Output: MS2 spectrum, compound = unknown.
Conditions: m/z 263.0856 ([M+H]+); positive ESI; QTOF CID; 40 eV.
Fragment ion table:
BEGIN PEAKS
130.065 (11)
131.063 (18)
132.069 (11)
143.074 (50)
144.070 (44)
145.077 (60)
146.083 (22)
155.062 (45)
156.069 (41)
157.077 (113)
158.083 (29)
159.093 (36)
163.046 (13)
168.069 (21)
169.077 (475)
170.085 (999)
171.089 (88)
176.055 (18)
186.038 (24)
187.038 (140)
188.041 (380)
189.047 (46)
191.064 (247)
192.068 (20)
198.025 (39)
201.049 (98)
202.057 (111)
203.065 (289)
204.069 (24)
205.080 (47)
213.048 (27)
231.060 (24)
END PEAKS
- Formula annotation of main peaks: 203.065 C11H11N2S+, 202.057 C11H10N2S+, 201.049 C11H9N2S+, 191.064 C10H11N2S+, 188.041 C10H8N2S+
- Fragment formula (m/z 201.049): C11H9N2S+
- Give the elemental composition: C13H14N2O2S
- Suggested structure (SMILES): COCC(=O)Nc1cccnc1-c1csc(C)c1
